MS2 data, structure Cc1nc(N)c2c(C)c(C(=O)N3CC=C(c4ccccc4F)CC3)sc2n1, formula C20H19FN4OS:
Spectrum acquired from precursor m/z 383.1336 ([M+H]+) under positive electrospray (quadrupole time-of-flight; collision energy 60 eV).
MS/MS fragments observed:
110.006 / 75
137.017 / 1000
146.053 / 62 [C10H7F+]
161.017 / 38 [C8H5N2S+]
163.033 / 65 [C8H7N2S+]
165.012 / 178
178.044 / 527
180.040 / 39
206.039 / 605 [C9H8N3OS+]
208.036 / 50
218.039 / 99 [C10H8N3OS+]
Collision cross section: 198.3
